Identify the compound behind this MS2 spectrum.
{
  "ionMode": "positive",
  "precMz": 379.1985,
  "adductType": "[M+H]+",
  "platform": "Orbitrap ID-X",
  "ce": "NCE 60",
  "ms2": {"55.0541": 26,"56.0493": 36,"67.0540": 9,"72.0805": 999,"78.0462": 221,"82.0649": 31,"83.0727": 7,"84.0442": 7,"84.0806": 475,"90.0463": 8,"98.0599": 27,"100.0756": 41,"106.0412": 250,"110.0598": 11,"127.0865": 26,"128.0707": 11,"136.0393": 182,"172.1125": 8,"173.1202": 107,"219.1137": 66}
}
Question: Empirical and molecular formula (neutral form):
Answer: C18H26N4O5
Question: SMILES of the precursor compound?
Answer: NC(CCCCNC(=O)OCc1ccc([N+](=O)[O-])cc1)C(=O)N1CCCC1
